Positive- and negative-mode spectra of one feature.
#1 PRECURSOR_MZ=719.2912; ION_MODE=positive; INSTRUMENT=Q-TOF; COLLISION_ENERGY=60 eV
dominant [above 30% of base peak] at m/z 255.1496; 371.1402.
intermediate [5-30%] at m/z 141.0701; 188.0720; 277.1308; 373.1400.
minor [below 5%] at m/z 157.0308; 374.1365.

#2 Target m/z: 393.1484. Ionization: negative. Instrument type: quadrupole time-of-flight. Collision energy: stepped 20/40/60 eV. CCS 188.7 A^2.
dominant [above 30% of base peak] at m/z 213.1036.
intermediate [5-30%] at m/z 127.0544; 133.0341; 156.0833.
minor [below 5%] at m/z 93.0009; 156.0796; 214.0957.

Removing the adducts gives 348.1510 from 719.2912 as [2M+Na]+, 348.1502 from 393.1484 as [M+HCOO]-.
Formula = C18H24N2O3S
Fragments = from the [M+HCOO]- precursor, 213.1036 C13H13N2O-, 156.0833 C11H10N-, 133.0341 C5H9O2S-
Smiles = C(C)S(=O)(=O)CC(C)N(C)C(=O)NCc1cccc2ccccc12
